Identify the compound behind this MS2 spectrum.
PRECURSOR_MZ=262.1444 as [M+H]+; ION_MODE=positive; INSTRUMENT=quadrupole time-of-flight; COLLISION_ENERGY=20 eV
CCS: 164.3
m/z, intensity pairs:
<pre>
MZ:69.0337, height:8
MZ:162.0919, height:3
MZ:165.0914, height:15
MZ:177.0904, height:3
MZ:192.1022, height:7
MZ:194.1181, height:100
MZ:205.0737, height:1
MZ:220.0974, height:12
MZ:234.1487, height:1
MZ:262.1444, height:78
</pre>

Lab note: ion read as [M+H]+, so M = 262.1444 - 1.0073 = 261.1371 Da.
The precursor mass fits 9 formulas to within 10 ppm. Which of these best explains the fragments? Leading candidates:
C15H19NO3 +2.4 ppm, 97%
C10H20ClN5O +5.7 ppm, 75%
C9H20N5O2P +6.4 ppm, 91%
C8H16FN7O2 +8.3 ppm, 89%
Chosen: C15H19NO3. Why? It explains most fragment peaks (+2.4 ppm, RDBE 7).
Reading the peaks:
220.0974 C12H14NO3+, loss of C3H6
194.1181 C11H16NO2+, loss of C4H4O
192.1022 C11H14NO2+, loss of C4H6O
165.0914 C10H13O2+, loss of C5H7NO
69.0337 C4H5O+, loss of C11H15NO2
Substructures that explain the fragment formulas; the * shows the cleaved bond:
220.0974 *C(=O)N1CCc2cc(OC)c(OC)cc2C1
194.1181 *N1CCc2cc(OC)c(OC)cc2C1
192.1022 *N1CCc2cc(OC)c(OC)cc2C1
69.0337 *C(=O)C1CC1
Spectrum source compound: COc1cc2c(cc1OC)CN(C(=O)C1CC1)CC2, C15H19NO3.
